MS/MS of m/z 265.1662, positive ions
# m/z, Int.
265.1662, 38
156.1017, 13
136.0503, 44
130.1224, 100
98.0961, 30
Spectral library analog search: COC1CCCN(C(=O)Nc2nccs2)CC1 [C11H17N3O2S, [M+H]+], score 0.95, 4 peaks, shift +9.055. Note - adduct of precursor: [M+H]+. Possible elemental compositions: C13H20N4O2 (+1.1 ppm), C13H28OS2 (+2.9 ppm), C10H21FN4O3 (-3.2 ppm), C8H21ClN8 (+4.4 ppm). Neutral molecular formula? C13H20N4O2. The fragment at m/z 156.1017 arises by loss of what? C5H7N3. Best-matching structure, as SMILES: COC1(C)CCCN(C(=O)Nc2ccnnc2C)C1. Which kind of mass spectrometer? Orbitrap ID-X. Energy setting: 20% (normalized).
